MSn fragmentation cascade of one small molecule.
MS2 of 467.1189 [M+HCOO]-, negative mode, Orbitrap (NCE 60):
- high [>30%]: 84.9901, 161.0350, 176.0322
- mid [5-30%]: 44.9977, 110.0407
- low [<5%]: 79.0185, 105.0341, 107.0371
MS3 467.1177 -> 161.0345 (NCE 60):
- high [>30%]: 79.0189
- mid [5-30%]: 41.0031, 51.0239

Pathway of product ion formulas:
C20H18F3N4O6- -(C12H13F3N2O4)-> C8H5N2O2-
Candidate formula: C19H17F3N4O4. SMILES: O=C(NCCCn1nc(-c2ccco2)ccc1=O)Nc1ccc(OC(F)(F)F)cc1.
